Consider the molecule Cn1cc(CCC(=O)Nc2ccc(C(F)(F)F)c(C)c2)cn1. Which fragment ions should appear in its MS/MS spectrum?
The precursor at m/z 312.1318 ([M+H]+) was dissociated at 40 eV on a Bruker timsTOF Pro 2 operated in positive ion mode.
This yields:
95.061	100;
107.073	2;
156.062	48;
176.068	5
CCS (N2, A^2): 181.0
